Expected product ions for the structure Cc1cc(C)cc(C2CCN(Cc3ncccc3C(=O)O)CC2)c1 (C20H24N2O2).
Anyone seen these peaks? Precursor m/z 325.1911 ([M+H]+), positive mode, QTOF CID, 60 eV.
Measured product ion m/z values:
mz,intensity
131.086,100
129.070,48
144.094,39
91.055,36
116.063,29
119.086,27
159.118,21
70.066,19
115.055,19
105.070,18
80.051,16
108.045,15
136.040,12
92.050,11
94.066,9
128.063,8
93.057,7
143.086,6
157.102,4
202.159,4
